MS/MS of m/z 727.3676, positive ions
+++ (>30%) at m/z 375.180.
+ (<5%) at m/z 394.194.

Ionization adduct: [2M+Na]+
Assigned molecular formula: C20H24N4O2
Fragmentation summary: 375.180 C20H24N4NaO2+
Which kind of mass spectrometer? Bruker timsTOF Pro 2
Energy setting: 20 eV
CCS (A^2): 279.9
